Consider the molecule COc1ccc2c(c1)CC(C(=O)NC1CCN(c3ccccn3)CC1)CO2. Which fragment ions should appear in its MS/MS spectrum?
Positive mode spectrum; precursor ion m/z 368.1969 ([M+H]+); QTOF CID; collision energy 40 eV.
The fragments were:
large [30-100%]: m/z 107.061 / 161.108
medium [5-30%]: m/z 133.077 / 135.081 / 163.076 / 368.198
small [0-5%]: m/z 78.036 / 105.071 / 159.093 / 178.135
